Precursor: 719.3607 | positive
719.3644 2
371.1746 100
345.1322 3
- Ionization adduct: [2M+Na]+
- What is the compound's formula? C19H25FN2O3
- Looking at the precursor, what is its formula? C38H50F2N4NaO6+
- Instrument: Bruker timsTOF Pro 2
- Which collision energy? 20 eV
- Collision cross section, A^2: 253.4
